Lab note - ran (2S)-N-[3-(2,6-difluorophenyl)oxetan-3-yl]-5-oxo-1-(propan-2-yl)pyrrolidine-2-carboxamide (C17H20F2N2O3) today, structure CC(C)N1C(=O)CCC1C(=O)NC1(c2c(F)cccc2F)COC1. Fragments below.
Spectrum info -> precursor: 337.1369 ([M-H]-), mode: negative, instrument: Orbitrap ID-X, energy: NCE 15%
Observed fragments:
strong (>30%): 149.0714 [C8H9N2O-] 165.0351 287.1196 [C16H16FN2O2-]
medium (5-30%): 137.0402 166.0429 167.0508 202.0668 270.1129
